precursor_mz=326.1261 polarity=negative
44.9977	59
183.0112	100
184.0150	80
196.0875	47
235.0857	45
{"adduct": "[M+HCOO]-", "formula": "C15H15N5O", "precursor_ion": "C16H16N5O3-", "smiles": "OCCn1cc(Nc2ccnc(-c3ccccc3)n2)cn1", "instrument": "Orbitrap ID-X", "collision_energy": "60% (normalized)"}
